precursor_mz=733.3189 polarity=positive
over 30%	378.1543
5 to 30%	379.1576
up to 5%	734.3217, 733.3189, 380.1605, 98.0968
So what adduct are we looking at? [2M+Na]+. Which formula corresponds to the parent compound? C18H21N5O3. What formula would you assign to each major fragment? 378.1543 C18H21N5NaO3+; 98.0968 C6H12N+. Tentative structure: Cn1cc(-c2nc(C3CCCCCN3C(=O)Cc3ccoc3)no2)cn1. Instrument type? Bruker timsTOF Pro 2. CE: 20/40/60 eV combined. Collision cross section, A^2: 260.0.
